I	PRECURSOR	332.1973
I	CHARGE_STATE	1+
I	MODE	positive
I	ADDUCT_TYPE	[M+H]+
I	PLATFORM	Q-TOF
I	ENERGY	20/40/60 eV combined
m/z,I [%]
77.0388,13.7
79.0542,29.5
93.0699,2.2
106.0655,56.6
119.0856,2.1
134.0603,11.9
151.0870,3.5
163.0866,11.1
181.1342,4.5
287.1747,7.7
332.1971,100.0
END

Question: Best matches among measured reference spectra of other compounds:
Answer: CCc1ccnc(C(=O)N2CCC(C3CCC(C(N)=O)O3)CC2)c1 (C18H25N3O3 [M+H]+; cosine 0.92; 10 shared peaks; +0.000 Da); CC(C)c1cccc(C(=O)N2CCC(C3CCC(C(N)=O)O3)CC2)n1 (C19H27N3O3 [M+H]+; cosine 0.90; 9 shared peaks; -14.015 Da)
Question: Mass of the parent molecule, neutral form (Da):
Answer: 331.1896
Question: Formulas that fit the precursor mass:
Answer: C11H25N9OS (-0.8 ppm), C18H25N3O3 (+1.3 ppm), C12H26N7O2P (+4.4 ppm); 24 CHNOPSFCl formulas within 10 ppm
Question: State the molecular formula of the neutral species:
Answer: C18H25N3O3
Question: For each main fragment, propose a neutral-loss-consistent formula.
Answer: 287.1747 C17H23N2O2+, 181.1342 C10H17N2O+, 163.0866 C9H11N2O+, 151.0870 C8H11N2O+, 134.0603 C8H8NO+, 106.0655 C7H8N+, 79.0542 C6H7+, 77.0388 C6H5+
Question: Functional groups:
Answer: amide; pyridine; piperidine
Question: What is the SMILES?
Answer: CCc1cccc(C(=O)N2CCC(C3CCC(C(N)=O)O3)CC2)n1
